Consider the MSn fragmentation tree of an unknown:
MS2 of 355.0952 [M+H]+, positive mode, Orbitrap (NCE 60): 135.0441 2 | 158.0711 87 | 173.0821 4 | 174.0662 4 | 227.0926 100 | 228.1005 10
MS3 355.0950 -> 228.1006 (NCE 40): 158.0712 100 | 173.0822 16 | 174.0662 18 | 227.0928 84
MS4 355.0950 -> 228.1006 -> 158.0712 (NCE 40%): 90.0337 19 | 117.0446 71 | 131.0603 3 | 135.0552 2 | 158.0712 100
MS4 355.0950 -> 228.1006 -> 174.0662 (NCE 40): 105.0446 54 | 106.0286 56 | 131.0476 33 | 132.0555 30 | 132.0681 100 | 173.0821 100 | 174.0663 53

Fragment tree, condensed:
C18H16ClN4O2+ -(C6H4ClO)-> C12H12N4O+
Composition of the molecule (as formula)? C18H15ClN4O2. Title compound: 6-{5-[1-(3-CHLOROPHENOXY)ETHYL]-1,2,4-OXADIAZOL-3-YL}-1-METHYL-1H-1,3-BENZODIAZOLE. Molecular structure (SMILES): CC(Oc1cccc(Cl)c1)c1nc(-c2ccc3ncn(C)c3c2)no1.
